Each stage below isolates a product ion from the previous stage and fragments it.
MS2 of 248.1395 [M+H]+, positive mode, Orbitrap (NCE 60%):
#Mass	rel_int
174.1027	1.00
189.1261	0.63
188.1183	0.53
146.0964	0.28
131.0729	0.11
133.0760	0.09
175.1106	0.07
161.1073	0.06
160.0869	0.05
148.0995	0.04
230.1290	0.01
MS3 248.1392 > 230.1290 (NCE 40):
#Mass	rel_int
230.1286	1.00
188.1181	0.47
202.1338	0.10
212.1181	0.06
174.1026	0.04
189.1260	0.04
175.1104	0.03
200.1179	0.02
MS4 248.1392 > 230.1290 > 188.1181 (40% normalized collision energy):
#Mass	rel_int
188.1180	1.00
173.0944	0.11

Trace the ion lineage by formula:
C13H18N3O2+ -(H2O)-> C13H16N3O+ -(C2H2O)-> C11H14N3+
- What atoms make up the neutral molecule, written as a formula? C13H17N3O2
- Suggested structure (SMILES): Cc1nc2c(c(C)nn2C)c(C)c1CCC(=O)O
